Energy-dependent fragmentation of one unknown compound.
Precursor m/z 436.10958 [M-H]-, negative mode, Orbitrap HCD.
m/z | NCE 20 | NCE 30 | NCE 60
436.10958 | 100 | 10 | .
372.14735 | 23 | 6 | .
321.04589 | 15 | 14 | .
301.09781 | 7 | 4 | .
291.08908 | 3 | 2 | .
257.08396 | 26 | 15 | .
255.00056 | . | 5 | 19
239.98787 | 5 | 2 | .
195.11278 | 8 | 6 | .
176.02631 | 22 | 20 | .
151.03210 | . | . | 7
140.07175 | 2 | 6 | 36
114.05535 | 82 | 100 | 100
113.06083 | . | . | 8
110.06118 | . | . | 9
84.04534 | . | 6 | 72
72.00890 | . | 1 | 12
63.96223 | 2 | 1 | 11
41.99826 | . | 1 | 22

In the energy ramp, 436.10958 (C20H23ClN3O4S-) starts as the base peak and 114.05535 (C5H8NO2-) ends as it.
fragments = 372.14735 C20H23ClN3O2-, 321.04589 C15H14ClN2O2S-, 257.08396 C15H14ClN2-, 140.07175 C7H10NO2-, 114.05535 C5H8NO2-, 84.04534 C4H6NO-, 72.00890 C2H2NO2-, 63.96223 O2S-
formula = C20H24ClN3O4S
name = N-{1-[5-(3-CHLOROPHENYL)-4-METHYL-1,1-DIOXIDO-3-ISOTHIAZOLYL]-4-PIPERIDINYL}TETRAHYDRO-2-FURANCARBOXAMIDE
smiles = CC1=C(c2cccc(Cl)c2)S(=O)(=O)N=C1N1CCC(NC(=O)C2CCCO2)CC1
